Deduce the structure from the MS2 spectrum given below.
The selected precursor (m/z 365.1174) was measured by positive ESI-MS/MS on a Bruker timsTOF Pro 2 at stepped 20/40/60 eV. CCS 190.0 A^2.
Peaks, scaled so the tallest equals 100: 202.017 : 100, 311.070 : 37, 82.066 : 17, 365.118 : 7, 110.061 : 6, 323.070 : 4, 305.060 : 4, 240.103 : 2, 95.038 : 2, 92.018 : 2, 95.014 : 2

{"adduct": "[M+H]+", "formula": "C17H20N2O5S", "smiles": "CN(C)S(=O)(=O)c1cc(C(=O)Nc2ccccc2OCC2CC2)co1", "name": "N-[2-(cyclopropylmethoxy)phenyl]-5-(dimethylsulfamoyl)furan-3-carboxamide"}
